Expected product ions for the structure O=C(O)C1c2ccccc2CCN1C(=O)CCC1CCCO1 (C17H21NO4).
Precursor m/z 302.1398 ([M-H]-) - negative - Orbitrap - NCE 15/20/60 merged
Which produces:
41.9983 35
83.0497 64
85.0654 21
95.0498 86
113.0604 116
130.0663 55
141.0553 105
228.1388 88
240.1389 32
258.1495 999
